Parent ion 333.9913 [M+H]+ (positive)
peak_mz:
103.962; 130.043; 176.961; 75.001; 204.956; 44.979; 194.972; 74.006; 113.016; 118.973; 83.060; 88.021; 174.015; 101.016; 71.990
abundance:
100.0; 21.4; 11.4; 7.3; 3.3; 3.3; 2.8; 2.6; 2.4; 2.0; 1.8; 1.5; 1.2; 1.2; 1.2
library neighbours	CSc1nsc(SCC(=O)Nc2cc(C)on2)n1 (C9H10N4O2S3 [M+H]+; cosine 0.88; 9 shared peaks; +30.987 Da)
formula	C9H11N5OS4
fragments	204.956 C5H5N2OS3+, 176.961 C4H5N2S3+, 130.043 C4H8N3S+, 44.979 CHS+
smiles	CCc1nnc(NC(=O)CSc2nc(SC)ns2)s1
instrument	Orbitrap ID-X
collision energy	60% (normalized)
